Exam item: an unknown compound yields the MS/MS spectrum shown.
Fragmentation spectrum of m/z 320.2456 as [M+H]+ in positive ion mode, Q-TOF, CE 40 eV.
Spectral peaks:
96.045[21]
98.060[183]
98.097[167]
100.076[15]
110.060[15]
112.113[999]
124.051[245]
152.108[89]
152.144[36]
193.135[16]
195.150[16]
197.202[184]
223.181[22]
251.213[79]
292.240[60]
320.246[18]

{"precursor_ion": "C17H30N5O+", "formula": "C17H29N5O", "rdbe": "6", "smiles": "Cn1nncc1CC(=O)N1CCCC(CN2CCCCCC2)C1"}
